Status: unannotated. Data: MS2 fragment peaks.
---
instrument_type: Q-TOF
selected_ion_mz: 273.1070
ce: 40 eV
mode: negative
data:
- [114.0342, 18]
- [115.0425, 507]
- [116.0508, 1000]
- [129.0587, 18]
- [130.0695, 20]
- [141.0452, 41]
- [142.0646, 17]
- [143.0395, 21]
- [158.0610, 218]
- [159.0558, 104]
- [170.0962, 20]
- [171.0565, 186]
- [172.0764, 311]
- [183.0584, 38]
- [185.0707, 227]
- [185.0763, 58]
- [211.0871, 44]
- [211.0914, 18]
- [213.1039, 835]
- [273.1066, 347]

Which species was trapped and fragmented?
[M-H]-
So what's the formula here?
C15H18N2OS
Translate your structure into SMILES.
CC1SCCN(C(=O)c2ccc3cc[nH]c3c2)C1C
Best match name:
6-(2,3-dimethylthiomorpholine-4-carbonyl)-1H-indole
